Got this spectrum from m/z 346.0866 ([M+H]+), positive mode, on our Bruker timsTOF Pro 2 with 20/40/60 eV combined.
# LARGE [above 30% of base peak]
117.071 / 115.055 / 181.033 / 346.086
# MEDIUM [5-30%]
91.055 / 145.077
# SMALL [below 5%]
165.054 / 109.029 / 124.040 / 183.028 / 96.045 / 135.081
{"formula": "C16H15N3O4S", "smiles": "Cc1occc1-c1nnc(NS(=O)(=O)c2ccc3c(c2)CCC3)o1", "name": "N-[5-(2-methylfuran-3-yl)-1,3,4-oxadiazol-2-yl]-2,3-dihydro-1H-indene-5-sulfonamide"}
